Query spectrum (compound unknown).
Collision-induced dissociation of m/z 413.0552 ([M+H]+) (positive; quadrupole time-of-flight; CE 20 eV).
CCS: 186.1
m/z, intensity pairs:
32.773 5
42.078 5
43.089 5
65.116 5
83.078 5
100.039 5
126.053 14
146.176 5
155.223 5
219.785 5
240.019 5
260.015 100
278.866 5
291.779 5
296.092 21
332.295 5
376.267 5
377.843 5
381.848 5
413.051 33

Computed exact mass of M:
412.0471
Precursor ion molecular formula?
C15H17ClF3N2O4S+
Top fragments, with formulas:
126.053 C4H7F3N+; 100.039 C4H6NO2+
Fragment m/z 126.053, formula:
C4H7F3N+
What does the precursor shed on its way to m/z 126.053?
C11H10ClNO4S
Formula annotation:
C15H16ClF3N2O4S
Calc. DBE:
7
Identify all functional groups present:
amide; sulfonamide; benzene ring; morpholine; trifluoromethyl; aryl chloride
Structure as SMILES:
O=C(NC1(C(F)(F)F)CC1)C1CN(S(=O)(=O)c2ccccc2Cl)CCO1
